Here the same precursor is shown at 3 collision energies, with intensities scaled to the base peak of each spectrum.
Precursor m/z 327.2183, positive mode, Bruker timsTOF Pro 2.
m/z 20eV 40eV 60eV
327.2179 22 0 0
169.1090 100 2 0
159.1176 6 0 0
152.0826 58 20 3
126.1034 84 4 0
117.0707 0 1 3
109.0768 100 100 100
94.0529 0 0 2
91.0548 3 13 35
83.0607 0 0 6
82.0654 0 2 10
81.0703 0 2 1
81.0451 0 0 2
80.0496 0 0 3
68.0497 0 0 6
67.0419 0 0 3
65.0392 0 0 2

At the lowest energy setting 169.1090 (C7H13N4O+) is the base peak; at the highest, 109.0768 (C6H9N2+) is.
1. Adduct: [M+H]+
2. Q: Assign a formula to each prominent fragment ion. 169.1090 C7H13N4O+; 152.0826 C7H10N3O+; 126.1034 C6H12N3+; 109.0768 C6H9N2+; 91.0548 C7H7+
3. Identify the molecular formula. C19H26N4O
4. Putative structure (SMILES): Cn1cc(CCNC(=O)NC2(Cc3ccccc3)CCCC2)cn1
5. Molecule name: 1-(1-benzylcyclopentyl)-3-[2-(1-methyl-1H-pyrazol-4-yl)ethyl]urea
